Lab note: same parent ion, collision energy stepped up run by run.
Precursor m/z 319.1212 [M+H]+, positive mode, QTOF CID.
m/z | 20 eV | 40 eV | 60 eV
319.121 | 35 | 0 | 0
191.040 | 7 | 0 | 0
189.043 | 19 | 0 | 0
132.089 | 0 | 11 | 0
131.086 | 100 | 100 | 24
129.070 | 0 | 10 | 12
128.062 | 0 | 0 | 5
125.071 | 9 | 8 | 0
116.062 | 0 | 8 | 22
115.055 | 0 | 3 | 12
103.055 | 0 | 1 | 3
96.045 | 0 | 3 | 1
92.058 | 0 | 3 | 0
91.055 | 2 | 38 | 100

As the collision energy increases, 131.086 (C10H11+) gives way to 91.055 (C7H7+) as the dominant ion.
Formula: C17H19ClN2O2
Smiles: Cc1noc(Cl)c1CC(=O)N(C)C1CCc2ccccc2C1
